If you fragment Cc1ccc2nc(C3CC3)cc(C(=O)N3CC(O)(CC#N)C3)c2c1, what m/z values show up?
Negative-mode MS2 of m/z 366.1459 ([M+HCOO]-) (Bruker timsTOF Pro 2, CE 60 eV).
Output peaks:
180.0821 [7] C13H10N-
182.0973 [100] C13H12N-
196.1127 [29]
221.1102 [4] C15H13N2-
236.0943 [4]
249.1030 [4] C16H13N2O-
CCS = 192.3
